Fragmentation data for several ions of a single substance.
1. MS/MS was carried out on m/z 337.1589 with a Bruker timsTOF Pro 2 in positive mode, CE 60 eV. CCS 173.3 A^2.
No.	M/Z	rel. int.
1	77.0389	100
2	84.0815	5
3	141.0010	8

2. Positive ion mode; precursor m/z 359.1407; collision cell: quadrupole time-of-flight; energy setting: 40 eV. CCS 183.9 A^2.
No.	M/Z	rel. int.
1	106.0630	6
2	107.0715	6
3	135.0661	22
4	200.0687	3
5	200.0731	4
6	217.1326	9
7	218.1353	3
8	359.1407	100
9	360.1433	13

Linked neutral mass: 336.1516 from 337.1589 as [M+H]+, 336.1515 from 359.1407 as [M+Na]+
Formula: C17H24N2O3S
Fragments: from the [M+H]+ precursor, 141.0010 C6H5O2S+, 84.0815 C5H10N+, 77.0389 C6H5+
Smiles: O=C(C1CCCCN1S(=O)(=O)c1ccccc1)N1CCCCC1
